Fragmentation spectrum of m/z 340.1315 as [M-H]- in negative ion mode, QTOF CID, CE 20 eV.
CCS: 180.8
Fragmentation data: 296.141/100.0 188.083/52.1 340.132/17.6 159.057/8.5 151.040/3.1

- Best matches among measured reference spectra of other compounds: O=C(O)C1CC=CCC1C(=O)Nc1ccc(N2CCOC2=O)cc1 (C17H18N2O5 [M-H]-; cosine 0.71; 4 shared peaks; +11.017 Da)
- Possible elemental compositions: C12H25Cl2N5O2 (+0.7 ppm), C18H19N3O4 (+3.6 ppm), C15H23ClF3NO2 (+5.4 ppm), C10H23N5O6S (+5.5 ppm), C11H24FN5O2S2 (+9.5 ppm); 54 CHNOPSFCl formulas within 10 ppm
- What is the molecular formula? C18H19N3O4
- Main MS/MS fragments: 296.141 C17H18N3O2-; 188.083 C10H10N3O-; 159.057 C9H7N2O-; 151.040 C8H7O3-
- NEUTRAL_LOSSES: CO2 (carbon dioxide) to 296.141
- Tentative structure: Cc1cc(C(C)N(C)Cc2nc3ccccc3c(=O)[nH]2)oc1C(=O)O
